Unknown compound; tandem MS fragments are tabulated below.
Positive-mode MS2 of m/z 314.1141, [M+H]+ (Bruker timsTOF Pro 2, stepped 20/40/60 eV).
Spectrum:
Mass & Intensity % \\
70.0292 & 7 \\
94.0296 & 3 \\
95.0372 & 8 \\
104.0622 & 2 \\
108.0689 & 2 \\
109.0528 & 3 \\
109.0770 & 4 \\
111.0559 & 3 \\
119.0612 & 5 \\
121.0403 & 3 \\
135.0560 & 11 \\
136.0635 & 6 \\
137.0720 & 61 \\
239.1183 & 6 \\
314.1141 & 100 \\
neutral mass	313.1063
precursor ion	C16H16N3O4+
fragments	239.1183 C15H15N2O+; 137.0720 C7H9N2O+; 136.0635 C7H8N2O+; 135.0560 C7H7N2O+; 119.0612 C7H7N2+; 109.0770 C6H9N2+; 95.0372 C5H5NO+; 70.0292 C3H4NO+
formula	C16H15N3O4
rdbe	11
smiles	O=C(CCc1cccc([N+](=O)[O-])c1)N1CCOc2ccncc21
